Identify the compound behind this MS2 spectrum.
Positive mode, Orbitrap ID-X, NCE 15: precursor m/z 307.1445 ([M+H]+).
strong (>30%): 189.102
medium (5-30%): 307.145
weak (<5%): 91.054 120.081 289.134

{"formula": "C19H18N2O2", "smiles": "Cc1ccc(-c2cc(CNC(=O)Cc3ccccc3)no2)cc1"}
